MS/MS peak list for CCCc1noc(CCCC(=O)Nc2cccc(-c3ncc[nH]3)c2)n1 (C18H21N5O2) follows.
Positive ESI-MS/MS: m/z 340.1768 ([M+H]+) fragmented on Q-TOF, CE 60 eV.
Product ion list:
strong (>30%): 143.0605 [C9H7N2+] 160.0872 [C9H10N3+]
medium (5-30%): 116.0499 [C8H6N+] 186.0667 [C10H8N3O+] 131.0602 132.0682 119.0607 [C7H7N2+] 158.0716 [C9H8N3+] 133.0764 [C8H9N2+] 159.0788 200.0819 [C11H10N3O+] 142.0532 [C9H6N2+] 85.0760 [C4H9N2+] 102.0338 [C7H4N+]
weak (<5%): 212.0801 [C12H10N3O+] 172.0856 [C10H10N3+] 69.0086 [C2HN2O+] 106.0645 [C7H8N+] 89.0388 91.0539
Ion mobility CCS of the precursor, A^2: 175.9
